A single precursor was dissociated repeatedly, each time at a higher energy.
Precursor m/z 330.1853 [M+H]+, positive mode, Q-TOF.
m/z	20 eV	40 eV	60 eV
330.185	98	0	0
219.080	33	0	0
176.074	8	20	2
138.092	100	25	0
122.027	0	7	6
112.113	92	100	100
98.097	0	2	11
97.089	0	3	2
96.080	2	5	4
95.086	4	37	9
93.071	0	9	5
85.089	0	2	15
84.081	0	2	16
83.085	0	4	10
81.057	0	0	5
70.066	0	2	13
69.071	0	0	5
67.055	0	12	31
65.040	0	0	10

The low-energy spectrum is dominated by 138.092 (C8H12NO+), the high-energy spectrum by 112.113 (C7H14N+).
{"formula": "C15H27N3O3S", "smiles": "C=CC1CCN(C(=O)NCC2CCN(S(C)(=O)=O)CC2)CC1"}
